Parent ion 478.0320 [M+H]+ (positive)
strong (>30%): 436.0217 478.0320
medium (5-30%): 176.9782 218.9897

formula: C15H13F6N3O4S2
smiles: CC(=O)Nc1nc(C)c(S(=O)(=O)Nc2ccc(C(O)(C(F)(F)F)C(F)(F)F)cc2)s1
instrument: Orbitrap ID-X
collision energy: NCE 20
